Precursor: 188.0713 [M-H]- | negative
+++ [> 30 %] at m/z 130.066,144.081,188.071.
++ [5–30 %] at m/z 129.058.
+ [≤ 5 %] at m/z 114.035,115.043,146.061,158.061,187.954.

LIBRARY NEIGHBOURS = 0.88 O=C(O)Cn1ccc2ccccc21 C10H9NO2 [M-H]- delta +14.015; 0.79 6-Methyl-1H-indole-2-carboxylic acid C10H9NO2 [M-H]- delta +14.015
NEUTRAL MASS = 189.0790
FORMULA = C11H11NO2
PRECURSOR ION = C11H10NO2-
FRAGMENTS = 158.061 C10H8NO-, 146.061 C9H8NO-, 144.081 C10H10N-, 130.066 C9H8N-, 129.058 C9H7N-
GROUPS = carboxylic acid, benzene ring, indole
SMILES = n1(CC(=O)O)ccc2c(C)cccc21
INSTRUMENT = Orbitrap ID-X, MSn scans merged into one pseudo-MS2
COLLISION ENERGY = merged NCE 15/20/40/60
